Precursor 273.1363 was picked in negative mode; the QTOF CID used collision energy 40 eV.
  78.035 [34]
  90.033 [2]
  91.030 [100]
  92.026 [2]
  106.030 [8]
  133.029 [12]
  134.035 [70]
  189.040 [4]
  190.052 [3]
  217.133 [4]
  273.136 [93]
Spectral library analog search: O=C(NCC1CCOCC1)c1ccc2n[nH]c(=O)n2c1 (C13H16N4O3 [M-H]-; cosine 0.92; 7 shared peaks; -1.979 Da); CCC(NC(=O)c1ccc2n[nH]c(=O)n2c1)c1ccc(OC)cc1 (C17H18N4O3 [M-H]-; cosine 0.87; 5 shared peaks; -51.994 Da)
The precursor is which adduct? [M-H]-
What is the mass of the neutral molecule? 274.1430
Identify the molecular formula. C14H18N4O2
Top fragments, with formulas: 189.040 C8H5N4O2-, 134.035 C6H4N3O-, 78.035 C5H4N-
Output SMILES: C1CCCCC1CNC(=O)c1ccc2n[nH]c(=O)n2c1
